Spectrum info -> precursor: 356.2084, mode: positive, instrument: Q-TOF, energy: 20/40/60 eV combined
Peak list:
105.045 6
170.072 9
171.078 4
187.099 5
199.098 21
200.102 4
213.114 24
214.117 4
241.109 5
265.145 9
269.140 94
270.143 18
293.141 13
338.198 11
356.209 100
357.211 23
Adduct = [M+H]+
Neutral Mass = 355.2008
Precursor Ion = C19H26N5O2+
Fragments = 338.198 C19H24N5O+, 293.141 C17H17N4O+, 269.140 C15H17N4O+, 213.114 C12H13N4+, 199.098 C11H11N4+
Neutral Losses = H2O (water) to 338.198
Formula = C19H25N5O2
Rdbe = 10
Groups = amide; alcohol; aniline nitrogen; pyridine; piperidine; pyrimidine
Smiles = c1ccnc(-c2nc(C)cc(N3CCCC(O)(CC(=O)N(C)C)C3)n2)c1
